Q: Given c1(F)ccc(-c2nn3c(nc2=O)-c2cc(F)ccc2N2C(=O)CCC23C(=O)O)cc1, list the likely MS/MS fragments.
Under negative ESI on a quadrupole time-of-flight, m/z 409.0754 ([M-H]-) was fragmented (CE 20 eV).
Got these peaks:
INTENSE: 365.0853; 309.0838; 244.0525; 216.0571
MODERATE: 312.0601
Collision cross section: 268.5
